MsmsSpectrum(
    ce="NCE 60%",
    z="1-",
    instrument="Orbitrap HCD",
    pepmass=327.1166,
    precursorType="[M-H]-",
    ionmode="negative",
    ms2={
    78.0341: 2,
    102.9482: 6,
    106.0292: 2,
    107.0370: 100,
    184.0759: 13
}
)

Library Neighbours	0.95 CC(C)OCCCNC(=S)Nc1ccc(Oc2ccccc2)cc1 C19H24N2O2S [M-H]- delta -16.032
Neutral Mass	328.1245
Formula	C18H20N2O2S
Smiles	S=C(NCC1CCCO1)Nc1ccc(Oc2ccccc2)cc1
